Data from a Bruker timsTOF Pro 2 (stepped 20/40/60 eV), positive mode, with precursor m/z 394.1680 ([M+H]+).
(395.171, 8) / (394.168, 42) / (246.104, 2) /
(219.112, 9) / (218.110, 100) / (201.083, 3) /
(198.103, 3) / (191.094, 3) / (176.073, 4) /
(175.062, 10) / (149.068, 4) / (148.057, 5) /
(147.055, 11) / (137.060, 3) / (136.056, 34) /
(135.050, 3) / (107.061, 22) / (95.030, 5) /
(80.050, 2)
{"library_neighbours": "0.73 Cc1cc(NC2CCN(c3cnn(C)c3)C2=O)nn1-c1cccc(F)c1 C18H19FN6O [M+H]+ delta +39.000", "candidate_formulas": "C21H20FN5O2 (+1.6 ppm), C13H30ClF2N5S2 (+2.0 ppm), C18H24ClF4N3 (+3.1 ppm); 101 CHNOPSFCl formulas within 10 ppm", "formula": "C21H20FN5O2", "fragments": "218.110 C12H13FN3+; 147.055 C8H7N2O+; 107.061 C6H7N2+; 95.030 C6H4F+", "smiles": "COc1ccc(-c2noc(C(C)Nc3cnn(-c4ccccc4F)c3C)n2)cc1"}
